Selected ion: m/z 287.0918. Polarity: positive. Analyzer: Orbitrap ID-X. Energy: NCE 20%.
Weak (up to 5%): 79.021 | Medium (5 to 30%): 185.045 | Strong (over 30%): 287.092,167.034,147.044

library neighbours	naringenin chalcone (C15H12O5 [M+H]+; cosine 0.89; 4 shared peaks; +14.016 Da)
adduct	[M+H]+
neutral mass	286.0841
formula	C16H14O5
fragments	167.034 C8H7O4+; 147.044 C9H7O2+
smiles	COc1cc(O)c2c(c1)OC(c1ccc(O)cc1)CC2=O
name	Sakuranetin
